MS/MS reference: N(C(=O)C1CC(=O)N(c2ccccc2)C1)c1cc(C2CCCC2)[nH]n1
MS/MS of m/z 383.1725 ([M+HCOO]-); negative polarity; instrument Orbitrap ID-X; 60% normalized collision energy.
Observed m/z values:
150.1030; 85
176.0822; 46
186.1033; 17
188.1185; 52
204.1133; 73
232.1083; 100
